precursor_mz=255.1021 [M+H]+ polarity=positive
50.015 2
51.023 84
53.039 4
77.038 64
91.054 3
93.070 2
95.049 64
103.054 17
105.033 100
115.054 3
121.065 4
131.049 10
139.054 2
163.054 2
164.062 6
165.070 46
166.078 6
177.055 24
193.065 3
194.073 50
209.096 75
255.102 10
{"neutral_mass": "254.0943", "formula": "C16H14O3", "fragments": "209.096 C15H13O+; 194.073 C14H10O+; 177.055 C10H9O3+; 165.070 C13H9+; 131.049 C9H7O+; 105.033 C7H5O+; 103.054 C8H7+; 77.038 C6H5+", "neutral_losses": "CH2O2 (formic acid (or H2O + CO)) to 209.096, C6H6 (benzene) to 177.055", "class": "Benzene and substituted derivatives / Benzophenones", "groups": "carboxylic acid, ketone, benzene ring", "smiles": "CC(C(=O)O)c1cccc(C(=O)c2ccccc2)c1", "name": "Dexketoprofen", "instrument": "Orbitrap ID-X, MSn scans merged into one pseudo-MS2", "collision_energy": "merged NCE 20/30/40/60"}
